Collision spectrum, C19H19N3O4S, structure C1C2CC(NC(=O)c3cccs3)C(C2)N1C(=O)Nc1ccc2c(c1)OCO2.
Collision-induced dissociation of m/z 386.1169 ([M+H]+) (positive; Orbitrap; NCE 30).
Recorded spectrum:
[
Masse 386.117, Int. 6 [C19H20N3O4S+]
Masse 259.108, Int. 3 [C14H15N2O3+]
Masse 249.070, Int. 100 [C12H13N2O2S+]
Masse 193.061, Int. 2 [C9H9N2O3+]
Masse 164.034, Int. 8 [C8H6NO3+]
Masse 128.016, Int. 15 [C5H6NOS+]
Masse 110.990, Int. 18 [C5H3OS+]
Masse 96.081, Int. 11 [C6H10N+]
]
